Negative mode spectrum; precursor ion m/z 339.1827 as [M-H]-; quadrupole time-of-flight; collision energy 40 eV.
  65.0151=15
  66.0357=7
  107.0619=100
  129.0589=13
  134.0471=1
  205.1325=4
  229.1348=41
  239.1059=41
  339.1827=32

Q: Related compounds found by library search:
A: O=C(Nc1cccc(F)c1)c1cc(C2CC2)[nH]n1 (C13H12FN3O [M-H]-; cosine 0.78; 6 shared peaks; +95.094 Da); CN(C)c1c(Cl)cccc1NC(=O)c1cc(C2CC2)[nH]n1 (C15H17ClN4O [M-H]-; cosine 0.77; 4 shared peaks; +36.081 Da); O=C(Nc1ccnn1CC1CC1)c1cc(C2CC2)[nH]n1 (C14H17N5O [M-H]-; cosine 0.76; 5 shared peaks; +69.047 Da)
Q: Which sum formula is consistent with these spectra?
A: C19H24N4O2
Q: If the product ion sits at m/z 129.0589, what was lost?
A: C10H16N3O2
Q: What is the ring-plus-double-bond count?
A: 10
Q: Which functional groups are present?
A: amide; tertiary amine; benzene ring; morpholine; pyrazole
Q: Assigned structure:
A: O=C(Nc1ccc(CCN2CCOCC2)cc1)c1cc(C2CC2)[nH]n1
